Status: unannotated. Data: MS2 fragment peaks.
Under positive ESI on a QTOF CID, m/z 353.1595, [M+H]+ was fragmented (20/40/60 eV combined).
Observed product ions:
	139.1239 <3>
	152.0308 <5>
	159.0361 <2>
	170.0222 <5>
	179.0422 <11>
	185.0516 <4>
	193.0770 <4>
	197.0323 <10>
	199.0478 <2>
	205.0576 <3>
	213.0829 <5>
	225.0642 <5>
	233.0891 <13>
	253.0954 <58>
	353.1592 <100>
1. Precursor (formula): C17H20F3N4O+
2. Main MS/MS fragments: 253.0954 C13H12F3N2+; 225.0642 C11H8F3N2+; 197.0323 C9H4F3N2+; 170.0222 C8H3F3N+; 152.0308 C8H4F2N+
3. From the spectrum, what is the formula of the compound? C17H19F3N4O
4. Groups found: lactam; secondary amine; aniline nitrogen; nitrile; benzene ring; piperidine; piperazine
5. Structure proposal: N#Cc1ccc(C(F)(F)F)c(N2CCCC(N3CCNCC3=O)C2)c1
